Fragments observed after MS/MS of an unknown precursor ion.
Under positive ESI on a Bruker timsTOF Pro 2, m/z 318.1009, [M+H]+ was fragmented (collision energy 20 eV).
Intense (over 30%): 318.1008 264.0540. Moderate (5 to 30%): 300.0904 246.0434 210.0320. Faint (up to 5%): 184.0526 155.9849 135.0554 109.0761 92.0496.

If [M+H]+ is correct, the neutral compound is 318.1009 - 1.0073 = 317.0936 Da.
Of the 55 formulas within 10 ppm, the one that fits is C16H16ClN3O2 (+1.6 ppm, RDBE 10).
What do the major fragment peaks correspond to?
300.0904 C16H15ClN3O+, loss of water (H2O)
264.0540 C12H11ClN3O2+, loss of C4H6
246.0434 C12H9ClN3O+, loss of C4H8O
210.0320 C10H9ClNO2+, loss of C6H8N2
155.9849 C6H3ClNO2+, loss of C10H14N2
Parts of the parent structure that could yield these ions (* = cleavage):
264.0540 *Oc1ncc(C(=O)Nc2cc(C)ccn2)cc1Cl
246.0434 *c1ncc(C(=O)Nc2cc(C)ccn2)cc1Cl
210.0320 *C(=O)c1cnc(OCC2CC2)c(Cl)c1
155.9849 *Oc1ncc(C(*)=O)cc1Cl
What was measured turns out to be Cc1ccnc(NC(=O)c2cnc(OCC3CC3)c(Cl)c2)c1, i.e. C16H16ClN3O2.
